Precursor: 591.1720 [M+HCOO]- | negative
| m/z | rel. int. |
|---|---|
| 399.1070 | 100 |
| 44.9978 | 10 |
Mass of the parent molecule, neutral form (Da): 546.1737. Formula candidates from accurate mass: C27H30O12 (+0.1 ppm), C23H34F4O6S2 (+0.9 ppm), C19H33F2N4O8PS (+2.4 ppm); 305 CHNOPSFCl formulas within 5 ppm. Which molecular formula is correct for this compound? C27H30O12. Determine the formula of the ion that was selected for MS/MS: C28H31O14-. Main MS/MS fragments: 399.1070 C21H19O8-, 44.9978 CHO2-. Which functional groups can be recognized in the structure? alcohol; glycoside; benzene ring. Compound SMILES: CC1OC(Oc2ccc(-c3coc4cc(OC5OC(C)C(O)C(O)C5O)ccc4c3=O)cc2)C(O)C(O)C1O. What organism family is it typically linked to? Streptomycetaceae. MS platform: Orbitrap ID-X. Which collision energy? NCE 20%.
